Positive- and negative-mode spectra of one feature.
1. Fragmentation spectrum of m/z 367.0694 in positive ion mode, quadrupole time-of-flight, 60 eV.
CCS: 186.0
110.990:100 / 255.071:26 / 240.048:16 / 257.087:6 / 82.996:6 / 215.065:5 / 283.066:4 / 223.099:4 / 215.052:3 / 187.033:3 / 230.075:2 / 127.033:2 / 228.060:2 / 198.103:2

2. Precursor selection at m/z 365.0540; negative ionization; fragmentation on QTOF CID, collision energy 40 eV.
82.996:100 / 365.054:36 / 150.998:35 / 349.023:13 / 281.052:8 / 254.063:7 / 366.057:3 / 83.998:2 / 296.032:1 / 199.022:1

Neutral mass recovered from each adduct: 366.0621 from 367.0694 as [M+H]+, 366.0613 from 365.0540 as [M-H]-.
1. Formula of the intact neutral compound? C18H14N4OS2
2. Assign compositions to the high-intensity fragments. from the [M-H]- precursor, 349.023 C17H9N4OS2-; 281.052 C14H9N4OS-; 82.996 C4H3S-
3. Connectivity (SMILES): n1ccn(C)c1-c1sc(NC(=O)c2cccs2)nc1-c1ccccc1
4. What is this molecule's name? N-[5-(1-methyl-1H-imidazol-2-yl)-4-phenyl-1,3-thiazol-2-yl]thiophene-2-carboxamide
